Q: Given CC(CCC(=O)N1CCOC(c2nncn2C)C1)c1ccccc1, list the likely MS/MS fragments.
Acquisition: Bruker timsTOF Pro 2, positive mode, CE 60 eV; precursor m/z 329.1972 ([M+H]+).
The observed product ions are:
large (>30%): m/z 84.0560 86.0605 91.0548 98.0717 105.0703 128.0625
medium (5-30%): m/z 77.0390 96.0561 105.0339 110.0715 114.0666 115.0545 127.0547 140.0821 141.0700 143.0858 169.1091
small (<5%): m/z 72.0451 79.0546 103.0546
CCS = 174.0
